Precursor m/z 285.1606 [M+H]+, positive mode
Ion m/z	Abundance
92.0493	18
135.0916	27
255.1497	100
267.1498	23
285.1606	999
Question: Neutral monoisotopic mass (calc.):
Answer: 284.1525
Question: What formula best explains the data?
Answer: C17H20N2O2
Question: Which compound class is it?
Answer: Phenylacetamides
Question: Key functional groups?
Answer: amide, alcohol, benzene ring, pyridine
Question: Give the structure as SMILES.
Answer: CCN(Cc1ccncc1)C(=O)C(CO)c1ccccc1
Question: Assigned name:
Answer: tropicamide
Question: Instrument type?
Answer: Orbitrap ID-X
Question: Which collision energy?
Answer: 20% (normalized)
